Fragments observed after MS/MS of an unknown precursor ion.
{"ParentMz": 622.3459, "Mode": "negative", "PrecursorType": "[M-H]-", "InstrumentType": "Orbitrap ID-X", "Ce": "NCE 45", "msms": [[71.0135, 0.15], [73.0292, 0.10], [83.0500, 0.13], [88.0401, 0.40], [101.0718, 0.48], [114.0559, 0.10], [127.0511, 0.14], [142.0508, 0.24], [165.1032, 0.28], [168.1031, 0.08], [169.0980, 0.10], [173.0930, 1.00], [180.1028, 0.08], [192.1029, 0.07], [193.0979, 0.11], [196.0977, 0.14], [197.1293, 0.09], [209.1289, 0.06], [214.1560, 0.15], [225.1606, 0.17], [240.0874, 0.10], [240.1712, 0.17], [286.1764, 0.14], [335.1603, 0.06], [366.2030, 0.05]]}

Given [M-H]-, one obtains M = 622.3459 + 1.0073 = 623.3532 Da.
5 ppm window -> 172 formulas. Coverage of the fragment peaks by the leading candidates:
C26H45F4N9O4 +0.2 ppm, 100%
C30H49N5O9 +0.2 ppm, 100%
C31H53N5O4S2 -1.2 ppm, 100%
Equal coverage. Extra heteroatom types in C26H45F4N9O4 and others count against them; C30H49N5O9 stands (+0.2 ppm, RDBE 9).
With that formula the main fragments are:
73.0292 C3H5O2-, loss of C27H43N5O7
71.0135 C3H3O2-, loss of C27H45N5O7
In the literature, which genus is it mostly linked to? Metarhizium
Conclusion: Destruxin D, C30H49N5O9, CCC(C)C1NC(=O)C2CCCN2C(=O)C(CC(C)C(=O)O)OC(=O)CCNC(=O)C(C)N(C)C(=O)C(C(C)C)N(C)C1=O.
